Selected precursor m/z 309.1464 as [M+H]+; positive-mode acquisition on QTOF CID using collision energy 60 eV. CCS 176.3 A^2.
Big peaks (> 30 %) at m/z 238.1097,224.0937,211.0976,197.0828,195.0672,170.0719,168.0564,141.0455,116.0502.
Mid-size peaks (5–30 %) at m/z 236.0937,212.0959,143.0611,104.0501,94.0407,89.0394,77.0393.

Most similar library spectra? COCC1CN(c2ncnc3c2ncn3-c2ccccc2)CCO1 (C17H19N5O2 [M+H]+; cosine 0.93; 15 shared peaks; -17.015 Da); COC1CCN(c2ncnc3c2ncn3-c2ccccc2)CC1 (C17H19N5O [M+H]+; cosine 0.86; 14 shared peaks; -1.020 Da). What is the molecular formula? C16H16N6O. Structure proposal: c1(N2CCN(C)C(=O)C2)ncnc2c1ncn2-c1ccccc1.
